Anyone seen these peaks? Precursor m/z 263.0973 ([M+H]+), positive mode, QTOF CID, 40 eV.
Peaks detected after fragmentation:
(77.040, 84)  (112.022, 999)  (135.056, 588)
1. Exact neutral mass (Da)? 262.0888
2. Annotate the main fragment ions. 135.056 C7H7N2O+, 112.022 C5H6NS+
3. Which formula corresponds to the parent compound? C12H14N4OS
4. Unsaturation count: 8
5. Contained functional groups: amide, pyrazole, thiazole
6. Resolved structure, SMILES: CC(NC(=O)c1cc(C2CC2)[nH]n1)c1nccs1
